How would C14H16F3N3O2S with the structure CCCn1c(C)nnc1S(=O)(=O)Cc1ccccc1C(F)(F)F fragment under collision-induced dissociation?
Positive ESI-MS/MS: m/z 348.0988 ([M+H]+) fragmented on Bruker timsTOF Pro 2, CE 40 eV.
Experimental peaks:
dominant [>30%]: 159.042 [C8H6F3+] | intermediate [5-30%]: 242.091 / 222.085 / 202.078 / 109.046 | minor [<5%]: 161.052 / 134.041
CCS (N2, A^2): 164.7
